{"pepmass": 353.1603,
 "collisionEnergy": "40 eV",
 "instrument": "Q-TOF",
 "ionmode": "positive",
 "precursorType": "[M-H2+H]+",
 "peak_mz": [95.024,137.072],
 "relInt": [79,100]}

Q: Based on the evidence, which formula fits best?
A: C19H22N4O3
Q: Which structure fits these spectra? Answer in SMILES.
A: CCCn1cc(C(=O)N2CCc3c(cccc3N3CCOC3=O)C2)cn1
